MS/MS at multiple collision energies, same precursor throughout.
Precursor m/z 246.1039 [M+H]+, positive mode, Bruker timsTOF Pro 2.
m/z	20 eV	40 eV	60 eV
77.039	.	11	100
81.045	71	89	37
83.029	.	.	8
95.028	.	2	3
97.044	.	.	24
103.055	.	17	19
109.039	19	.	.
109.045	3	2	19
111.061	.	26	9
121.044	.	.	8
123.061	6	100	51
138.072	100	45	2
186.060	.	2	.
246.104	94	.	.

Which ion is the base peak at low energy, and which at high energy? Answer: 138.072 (C8H9FN+) and 77.039 (C6H5+), respectively.
Fragments: 138.072 C8H9FN+; 123.061 C8H8F+; 111.061 C7H8F+; 109.045 C7H6F+; 109.039 C5H5N2O+; 97.044 C6H6F+; 81.045 C4H5N2+; 77.039 C6H5+
Formula: C13H12FN3O
Smiles: Cc1cc(CNC(=O)c2cnccn2)ccc1F
